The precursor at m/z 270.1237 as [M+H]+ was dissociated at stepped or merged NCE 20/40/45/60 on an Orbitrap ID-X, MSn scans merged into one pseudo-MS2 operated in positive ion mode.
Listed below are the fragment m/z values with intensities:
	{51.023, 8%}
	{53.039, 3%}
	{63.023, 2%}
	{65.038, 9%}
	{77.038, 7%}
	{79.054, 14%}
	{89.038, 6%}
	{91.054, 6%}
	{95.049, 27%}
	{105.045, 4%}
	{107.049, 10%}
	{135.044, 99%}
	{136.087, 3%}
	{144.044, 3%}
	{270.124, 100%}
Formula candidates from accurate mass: C15H15N3O2 (0.0 ppm), C7H17ClFN7O (-1.1 ppm), C7H19N5O4S (+2.4 ppm), C10H16ClN7 (+3.2 ppm); 10 CHNOPSFCl formulas within 5 ppm
Elemental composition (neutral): C15H15N3O2
Q: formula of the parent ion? C15H16N3O2+
Assign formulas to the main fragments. 135.044 C8H7O2+, 107.049 C7H7O+, 105.045 C6H5N2+, 95.049 C6H7O+, 91.054 C7H7+, 89.038 C7H5+, 79.054 C6H7+, 77.038 C6H5+
Deduced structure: c12ncnc(NCc3cccc(C(=O)O)c3)c1CCC2
